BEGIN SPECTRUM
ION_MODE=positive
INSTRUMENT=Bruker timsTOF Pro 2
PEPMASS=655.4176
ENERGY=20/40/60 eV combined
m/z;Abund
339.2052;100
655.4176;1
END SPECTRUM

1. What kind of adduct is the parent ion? [2M+Na]+
2. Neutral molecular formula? C19H28N2O2
3. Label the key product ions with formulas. 339.2052 C19H28N2NaO2+
